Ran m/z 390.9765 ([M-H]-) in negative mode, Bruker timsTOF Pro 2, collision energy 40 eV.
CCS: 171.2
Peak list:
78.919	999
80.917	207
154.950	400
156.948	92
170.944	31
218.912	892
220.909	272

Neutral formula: C16H13BrN2O3S
Annotate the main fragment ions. 218.912 C6H4BrO2S-, 154.950 C6H4Br-, 78.919 Br-
Putative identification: 3-bromo-N-(3-methyl-5-phenyl-1,2-oxazol-4-yl)benzene-1-sulfonamide
Annotated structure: Cc1noc(-c2ccccc2)c1NS(=O)(=O)c1cccc(Br)c1
